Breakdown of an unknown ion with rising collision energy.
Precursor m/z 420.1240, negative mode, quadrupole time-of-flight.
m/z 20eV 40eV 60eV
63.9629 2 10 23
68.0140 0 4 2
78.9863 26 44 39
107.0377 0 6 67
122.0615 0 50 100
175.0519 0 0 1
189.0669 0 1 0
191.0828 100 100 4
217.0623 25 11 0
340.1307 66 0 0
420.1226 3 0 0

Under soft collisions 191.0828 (C10H11N2O2-) leads; under hard collisions 122.0615 (C7H8NO-) leads.
Precursor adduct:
[M-H]-
What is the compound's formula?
C19H23N3O6S
In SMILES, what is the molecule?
COc1cccc(NC(=O)CN(CC(=O)Nc2cccc(OC)c2)S(C)(=O)=O)c1
